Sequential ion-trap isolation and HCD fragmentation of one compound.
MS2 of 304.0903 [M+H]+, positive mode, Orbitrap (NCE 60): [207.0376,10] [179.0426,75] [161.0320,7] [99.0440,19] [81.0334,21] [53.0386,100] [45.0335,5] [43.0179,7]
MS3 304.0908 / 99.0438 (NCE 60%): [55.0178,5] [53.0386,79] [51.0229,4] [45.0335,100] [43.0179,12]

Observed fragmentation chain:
C12H13F3N3O3+, minus C7H6F3N3O gives C5H7O2+
FORMULA	C12H12F3N3O3
SMILES	Cc1cc(C(F)(F)F)nc(C(=O)NCC2(C(=O)O)CC2)n1
